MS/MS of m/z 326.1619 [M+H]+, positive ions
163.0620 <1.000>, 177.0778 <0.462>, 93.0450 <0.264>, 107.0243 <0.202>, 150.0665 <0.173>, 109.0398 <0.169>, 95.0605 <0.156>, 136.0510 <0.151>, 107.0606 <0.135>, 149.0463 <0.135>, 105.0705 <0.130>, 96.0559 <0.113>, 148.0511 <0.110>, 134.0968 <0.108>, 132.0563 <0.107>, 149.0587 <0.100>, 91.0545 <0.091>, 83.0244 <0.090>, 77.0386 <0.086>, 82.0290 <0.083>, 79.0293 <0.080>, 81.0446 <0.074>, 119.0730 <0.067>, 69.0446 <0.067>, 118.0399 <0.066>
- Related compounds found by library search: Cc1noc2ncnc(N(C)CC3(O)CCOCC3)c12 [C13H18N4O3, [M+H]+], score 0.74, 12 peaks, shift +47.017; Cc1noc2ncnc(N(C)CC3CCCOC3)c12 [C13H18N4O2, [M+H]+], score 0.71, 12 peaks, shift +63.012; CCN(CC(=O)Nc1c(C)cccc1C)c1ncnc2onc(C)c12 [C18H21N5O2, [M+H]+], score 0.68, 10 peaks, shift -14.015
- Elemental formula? C17H19N5O2
- SMILES: Cc1cccc(NC(=O)CN(C)c2ncnc3onc(C)c23)c1C
- MS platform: Bruker timsTOF Pro 2
- Collision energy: 60 eV
- CCS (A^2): 180.5
